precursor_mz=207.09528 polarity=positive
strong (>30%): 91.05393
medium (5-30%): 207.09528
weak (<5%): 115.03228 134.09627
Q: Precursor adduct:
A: [M+H]+
Q: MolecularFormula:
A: C11H14N2S
Q: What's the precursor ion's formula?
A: C11H15N2S+
Q: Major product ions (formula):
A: 134.09627 C9H12N+; 115.03228 C4H7N2S+; 91.05393 C7H7+
Q: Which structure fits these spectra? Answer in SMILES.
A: CSC1=NCCN1Cc1ccccc1
Q: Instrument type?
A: Orbitrap ID-X
Q: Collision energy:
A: NCE 30
